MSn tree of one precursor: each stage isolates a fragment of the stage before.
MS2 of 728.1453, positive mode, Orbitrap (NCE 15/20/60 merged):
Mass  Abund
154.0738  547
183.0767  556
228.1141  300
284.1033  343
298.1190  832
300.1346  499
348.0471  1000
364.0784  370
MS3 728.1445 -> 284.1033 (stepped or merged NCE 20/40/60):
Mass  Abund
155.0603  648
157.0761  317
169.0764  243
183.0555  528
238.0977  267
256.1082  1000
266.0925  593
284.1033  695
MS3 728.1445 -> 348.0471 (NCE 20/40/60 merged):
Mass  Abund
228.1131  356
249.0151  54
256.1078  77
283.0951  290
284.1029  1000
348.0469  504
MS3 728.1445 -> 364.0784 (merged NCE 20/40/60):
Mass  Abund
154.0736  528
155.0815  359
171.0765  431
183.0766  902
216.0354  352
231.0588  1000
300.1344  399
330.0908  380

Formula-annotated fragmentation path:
C31H34N7O6S4+ -(C16H20N4O3S2)-> C15H14N3O3S2+
C31H34N7O6S4+ -(C15H16N4O3S2)-> C16H18N3O3S2+
{"adduct": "[M+NH4]+", "formula": "C31H30N6O6S4", "class": "Indoles and derivatives / Pyrroloindoles", "smiles": "N1(C)C(=O)C23CC4(n5cc(CC67SSC(CO)(C(=O)N6C)N(C)C7=O)c6ccccc65)c5ccccc5NC4N2C(=O)C1(CO)SS3", "name": "Chetomin", "main_family": "Chaetomiaceae"}
